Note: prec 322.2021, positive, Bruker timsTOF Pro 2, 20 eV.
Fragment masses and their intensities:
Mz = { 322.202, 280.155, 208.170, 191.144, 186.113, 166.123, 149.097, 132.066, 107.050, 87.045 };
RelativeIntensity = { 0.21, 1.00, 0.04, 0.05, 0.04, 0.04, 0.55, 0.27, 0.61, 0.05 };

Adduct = [M+H]+
Formula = C18H27NO4
Smiles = CC(CCc1ccc(OC(C)C)cc1)NC(=O)C1COCCO1
